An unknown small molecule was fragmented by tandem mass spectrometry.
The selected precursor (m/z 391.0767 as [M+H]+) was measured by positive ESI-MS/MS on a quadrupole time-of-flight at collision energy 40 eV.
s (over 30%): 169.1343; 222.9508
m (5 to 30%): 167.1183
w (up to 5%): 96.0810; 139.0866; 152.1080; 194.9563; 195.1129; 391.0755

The [M+H]+ assignment implies a neutral mass of 391.0767 - 1.0073 = 390.0694 Da.
The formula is C17H19BrN4O2 (+0.7 ppm, RDBE 10).
Identify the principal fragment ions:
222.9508 C8H4BrN2O+, loss of C9H16N2O
169.1343 C9H17N2O+, loss of C8H3BrN2O
167.1183 C9H15N2O+, loss of C8H5BrN2O
96.0810 C6H10N+, loss of C11H10BrN3O2
So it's CN1CCC2(CCN(C(=O)c3c[nH]c4ncc(Br)cc34)CC2)C1=O, which fits C17H19BrN4O2.
